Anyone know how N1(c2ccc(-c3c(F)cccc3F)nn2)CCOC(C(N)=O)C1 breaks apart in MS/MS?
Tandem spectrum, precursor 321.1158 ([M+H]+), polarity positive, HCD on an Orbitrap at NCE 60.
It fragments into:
125.0153 9
140.0307 7
151.0354 13
191.0416 30
193.0573 18
208.0682 7
220.0683 100
232.0684 19
234.0840 11
246.0840 8
248.0633 16
276.0947 17
